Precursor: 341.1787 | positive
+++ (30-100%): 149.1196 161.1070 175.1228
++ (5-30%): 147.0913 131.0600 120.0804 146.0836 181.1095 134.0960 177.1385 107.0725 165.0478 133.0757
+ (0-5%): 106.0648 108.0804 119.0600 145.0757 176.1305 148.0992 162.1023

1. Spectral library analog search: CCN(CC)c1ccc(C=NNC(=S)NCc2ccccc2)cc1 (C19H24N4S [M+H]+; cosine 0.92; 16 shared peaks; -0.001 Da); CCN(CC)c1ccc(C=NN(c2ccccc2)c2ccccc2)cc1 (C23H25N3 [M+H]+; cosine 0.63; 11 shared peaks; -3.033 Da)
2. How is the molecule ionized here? [M+H]+
3. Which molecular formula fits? C19H24N4S
4. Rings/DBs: 10
5. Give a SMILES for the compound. CCN(CC)c1ccc(C=NNC(=S)Nc2cccc(C)c2)cc1
6. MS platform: Orbitrap ID-X
7. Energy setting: NCE 60
